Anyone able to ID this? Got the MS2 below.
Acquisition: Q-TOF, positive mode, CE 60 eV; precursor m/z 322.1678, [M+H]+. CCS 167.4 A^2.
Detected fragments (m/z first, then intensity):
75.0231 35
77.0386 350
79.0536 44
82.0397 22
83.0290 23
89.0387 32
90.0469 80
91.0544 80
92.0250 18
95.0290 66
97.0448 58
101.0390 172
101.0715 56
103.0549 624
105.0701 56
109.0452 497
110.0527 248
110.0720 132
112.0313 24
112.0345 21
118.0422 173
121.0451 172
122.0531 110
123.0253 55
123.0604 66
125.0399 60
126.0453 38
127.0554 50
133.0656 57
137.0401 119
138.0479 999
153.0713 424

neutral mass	321.1601
precursor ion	C15H21FN5O2+
fragments	153.0713 C9H10FO+; 109.0452 C7H6F+; 77.0386 C6H5+
diagnostic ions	109.0452 = fluorobenzyl; 91.0544 = benzyl/tropylium; 77.0386 = phenyl
formula	C15H20FN5O2
rdbe	8
groups	methoxy; urea; benzene ring; aryl fluoride
smiles	COc1ccc(C(C)NC(=O)NCCCn2cncn2)cc1F
